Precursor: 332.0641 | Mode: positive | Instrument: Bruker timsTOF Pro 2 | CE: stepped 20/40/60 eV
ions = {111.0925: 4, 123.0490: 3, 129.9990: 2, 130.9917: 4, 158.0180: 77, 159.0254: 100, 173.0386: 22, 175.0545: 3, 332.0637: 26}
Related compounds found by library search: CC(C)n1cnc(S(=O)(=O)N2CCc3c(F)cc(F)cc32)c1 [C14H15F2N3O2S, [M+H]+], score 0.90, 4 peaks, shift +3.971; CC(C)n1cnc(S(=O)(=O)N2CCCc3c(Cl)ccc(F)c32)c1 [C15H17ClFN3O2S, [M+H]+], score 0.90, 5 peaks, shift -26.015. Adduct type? [M+H]+. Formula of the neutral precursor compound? C13H15ClFN3O2S. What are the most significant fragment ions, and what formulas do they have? 173.0386 C6H9N2O2S+; 130.9917 C3H3N2O2S+; 111.0925 C6H11N2+. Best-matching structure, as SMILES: CC(C)n1cnc(S(=O)(=O)N(C)c2ccc(F)c(Cl)c2)c1.
